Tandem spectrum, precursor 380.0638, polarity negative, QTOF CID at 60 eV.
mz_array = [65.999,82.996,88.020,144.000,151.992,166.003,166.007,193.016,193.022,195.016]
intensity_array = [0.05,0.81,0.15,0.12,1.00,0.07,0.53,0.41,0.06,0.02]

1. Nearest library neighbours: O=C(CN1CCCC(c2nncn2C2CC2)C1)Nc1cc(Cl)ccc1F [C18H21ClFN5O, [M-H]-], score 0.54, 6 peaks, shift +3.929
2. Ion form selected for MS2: [M-H]-
3. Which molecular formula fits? C17H17ClFN3O2S
4. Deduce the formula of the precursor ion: C17H16ClFN3O2S-
5. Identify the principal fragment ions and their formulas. 193.016 C9H6ClN2O-, 166.007 C8H5ClNO-, 82.996 C4H3S-, 65.999 C3NO-
6. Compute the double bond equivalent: 10
7. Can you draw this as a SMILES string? O=C(CN1CCN(C(=O)c2cccs2)CC1)Nc1cc(Cl)ccc1F
